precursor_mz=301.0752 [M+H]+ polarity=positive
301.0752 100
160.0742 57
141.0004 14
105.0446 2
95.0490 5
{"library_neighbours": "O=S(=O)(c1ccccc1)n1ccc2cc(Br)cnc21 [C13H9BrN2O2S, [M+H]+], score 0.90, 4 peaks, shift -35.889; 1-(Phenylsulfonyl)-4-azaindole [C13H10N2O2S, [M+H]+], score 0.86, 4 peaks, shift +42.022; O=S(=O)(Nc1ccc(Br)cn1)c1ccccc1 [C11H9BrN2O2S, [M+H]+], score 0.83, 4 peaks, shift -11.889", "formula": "C14H12N4O2S", "fragments": "160.0742 C8H8N4+; 141.0004 C6H5O2S+", "smiles": "Nc1nc(-c2ccccc2)nn1S(=O)(=O)c1ccccc1", "instrument": "Orbitrap ID-X", "collision_energy": "NCE 20%"}
